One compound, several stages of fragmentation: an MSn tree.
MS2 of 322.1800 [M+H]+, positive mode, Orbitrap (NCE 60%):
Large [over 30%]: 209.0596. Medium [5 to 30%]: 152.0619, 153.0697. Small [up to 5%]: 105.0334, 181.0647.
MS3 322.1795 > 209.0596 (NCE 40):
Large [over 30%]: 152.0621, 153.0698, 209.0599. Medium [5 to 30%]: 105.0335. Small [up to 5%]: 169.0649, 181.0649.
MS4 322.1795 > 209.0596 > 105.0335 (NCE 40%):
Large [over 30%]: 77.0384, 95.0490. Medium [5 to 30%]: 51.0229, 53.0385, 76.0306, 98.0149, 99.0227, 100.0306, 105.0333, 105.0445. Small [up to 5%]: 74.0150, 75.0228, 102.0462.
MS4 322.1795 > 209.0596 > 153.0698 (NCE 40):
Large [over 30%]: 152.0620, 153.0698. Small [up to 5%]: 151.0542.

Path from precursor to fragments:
C21H24NO2+ -(C7H15N)-> C14H9O2+ -(C7H4O)-> C7H5O+
C21H24NO2+ -(C7H15N)-> C14H9O2+ -(C2O2)-> C12H9+
Which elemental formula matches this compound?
C21H23NO2
Identify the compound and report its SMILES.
O=C1c2ccccc2C(O)(c2ccccc2)N1C1CCC(C)CC1
